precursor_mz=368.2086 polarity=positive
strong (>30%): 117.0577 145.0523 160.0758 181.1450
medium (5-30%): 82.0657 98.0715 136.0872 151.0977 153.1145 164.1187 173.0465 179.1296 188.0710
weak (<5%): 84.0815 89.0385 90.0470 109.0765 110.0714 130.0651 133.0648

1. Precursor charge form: [M+H]+
2. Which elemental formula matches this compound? C20H25N5O2
3. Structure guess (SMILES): CCn1cnnc1C1CCN(C(=O)Cc2c[nH]c3ccc(OC)cc23)CC1
4. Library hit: 1-[4-(4-ethyl-4H-1,2,4-triazol-3-yl)piperidin-1-yl]-2-(5-methoxy-1H-indol-3-yl)ethan-1-one
5. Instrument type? Bruker timsTOF Pro 2
6. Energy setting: 60 eV
7. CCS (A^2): 183.8
